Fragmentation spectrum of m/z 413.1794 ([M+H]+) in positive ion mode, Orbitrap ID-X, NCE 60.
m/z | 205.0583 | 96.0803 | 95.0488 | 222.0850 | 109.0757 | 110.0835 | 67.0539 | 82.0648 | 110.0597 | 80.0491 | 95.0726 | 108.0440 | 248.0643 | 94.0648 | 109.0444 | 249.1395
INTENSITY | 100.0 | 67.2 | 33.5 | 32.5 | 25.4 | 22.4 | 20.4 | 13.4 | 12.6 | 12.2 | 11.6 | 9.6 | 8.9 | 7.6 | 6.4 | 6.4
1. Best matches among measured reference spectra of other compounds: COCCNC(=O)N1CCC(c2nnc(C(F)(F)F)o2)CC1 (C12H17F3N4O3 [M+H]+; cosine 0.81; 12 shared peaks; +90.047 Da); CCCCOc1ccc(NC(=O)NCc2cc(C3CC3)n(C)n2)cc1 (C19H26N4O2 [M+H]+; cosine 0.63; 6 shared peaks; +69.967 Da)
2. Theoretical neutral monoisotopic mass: 412.1722
3. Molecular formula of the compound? C19H23F3N4O3
4. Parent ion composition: C19H24F3N4O3+
5. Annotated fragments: 222.0850 C8H11F3N3O+, 205.0583 C8H8F3N2O+, 109.0757 C6H9N2+, 96.0803 C6H10N+, 95.0488 C6H7O+
6. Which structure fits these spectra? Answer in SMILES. CCCCOc1ccc(NC(=O)N2CCC(c3nnc(C(F)(F)F)o3)CC2)cc1
